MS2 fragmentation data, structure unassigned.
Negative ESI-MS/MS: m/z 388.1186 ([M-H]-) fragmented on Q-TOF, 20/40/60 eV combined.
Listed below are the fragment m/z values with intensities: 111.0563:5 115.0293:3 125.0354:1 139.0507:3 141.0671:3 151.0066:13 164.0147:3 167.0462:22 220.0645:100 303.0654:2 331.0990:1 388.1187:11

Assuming [M-H]-, subtracting the adduct gives 388.1186 + 1.0073 = 389.1259 Da for the neutral.
Elemental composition C18H20ClN5O3 (+1.1 ppm, RDBE 11), picked from 120 formulas within 10 ppm.
Candidate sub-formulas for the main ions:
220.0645 C11H11ClN3-, loss of C7H8N2O3
167.0462 C7H7N2O3-, loss of C11H12ClN3
151.0066 C7H4ClN2-, loss of C11H15N3O3
141.0671 C6H9N2O2-, loss of C12H10ClN3O
139.0507 C6H7N2O2-, loss of C12H12ClN3O
115.0293 C7H3N2-, loss of C11H16ClN3O3
111.0563 C5H7N2O-, loss of C13H12ClN3O2
Each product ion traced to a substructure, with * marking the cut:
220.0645 *N1CCN(c2ccc(C#N)cc2Cl)CC1
167.0462 *C(=O)NC1CCC(=O)N(C)C1=O
151.0066 *N(*)c1ccc(C#N)cc1Cl
141.0671 *NC1CCC(=O)N(C)C1=O
Assigned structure CN1C(=O)CCC(NC(=O)N2CCN(c3ccc(C#N)cc3Cl)CC2)C1=O; molecular formula C18H20ClN5O3.
